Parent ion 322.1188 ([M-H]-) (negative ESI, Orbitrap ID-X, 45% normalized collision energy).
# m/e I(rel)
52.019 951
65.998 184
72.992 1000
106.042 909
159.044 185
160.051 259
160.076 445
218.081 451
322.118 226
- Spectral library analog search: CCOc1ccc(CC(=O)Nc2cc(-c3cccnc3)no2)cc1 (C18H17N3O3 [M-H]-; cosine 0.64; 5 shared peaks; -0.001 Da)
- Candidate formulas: C14H21F3NO2P (-0.4 ppm), C15H21ClF3NO (-0.9 ppm), C13H26ClN3S2 (+1.3 ppm), C18H17N3O3 (-2.8 ppm), C11H22FN5OS2 (+3.4 ppm); 22 CHNOPSFCl formulas within 5 ppm
- What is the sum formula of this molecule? C18H17N3O3
- Major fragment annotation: 160.076 C10H10NO-; 160.051 C8H6N3O-; 52.019 C3H2N-
- Does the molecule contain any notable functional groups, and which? amide; methoxy; benzene ring; pyridine
- Best-matching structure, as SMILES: COc1ccccc1CCC(=O)Nc1cc(-c2cccnc2)no1
- Exam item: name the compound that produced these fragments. 3-(2-METHOXYPHENYL)-N-[3-(PYRIDIN-3-YL)-1,2-OXAZOL-5-YL]PROPANAMIDE
